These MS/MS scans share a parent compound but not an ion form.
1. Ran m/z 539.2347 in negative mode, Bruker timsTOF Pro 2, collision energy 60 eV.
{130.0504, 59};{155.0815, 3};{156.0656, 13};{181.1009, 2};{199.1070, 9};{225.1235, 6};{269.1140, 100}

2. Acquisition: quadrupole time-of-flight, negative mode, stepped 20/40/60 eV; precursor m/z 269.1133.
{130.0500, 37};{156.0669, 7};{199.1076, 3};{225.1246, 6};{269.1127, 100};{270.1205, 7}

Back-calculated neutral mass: 270.1210 from 539.2347 as [2M-H]-, 270.1206 from 269.1133 as [M-H]-.
1. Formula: C12H18N2O5
2. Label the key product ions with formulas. from the [2M-H]- precursor, 269.1140 C12H17N2O5-, 225.1235 C11H17N2O3-, 199.1070 C9H15N2O3-, 156.0656 C7H10NO3-, 130.0504 C5H8NO3-
3. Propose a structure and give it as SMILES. N1(CC)CC(C(=O)N2CCOC(C(=O)O)C2)CC1=O
